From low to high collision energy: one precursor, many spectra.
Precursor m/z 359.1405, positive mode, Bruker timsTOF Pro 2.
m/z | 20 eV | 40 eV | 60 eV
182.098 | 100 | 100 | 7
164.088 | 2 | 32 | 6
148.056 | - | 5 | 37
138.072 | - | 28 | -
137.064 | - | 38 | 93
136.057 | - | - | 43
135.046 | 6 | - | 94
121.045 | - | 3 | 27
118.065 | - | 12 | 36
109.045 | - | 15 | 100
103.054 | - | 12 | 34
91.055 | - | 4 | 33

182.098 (C10H13FNO+) is most intense at low collision energy but is overtaken by 109.045 (C7H6F+) at high collision energy.
Q: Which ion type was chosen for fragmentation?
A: [M+H]+
Q: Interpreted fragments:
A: 182.098 C10H13FNO+, 164.088 C10H11FN+, 148.056 C9H7FN+, 138.072 C8H9FN+, 137.064 C8H8FN+, 136.057 C8H7FN+, 121.045 C8H6F+, 118.065 C8H8N+
Q: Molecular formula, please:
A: C19H19FN2O4
Q: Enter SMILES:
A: O=C(O)c1cccc(CNC(=O)N2CCOC(c3ccc(F)cc3)C2)c1
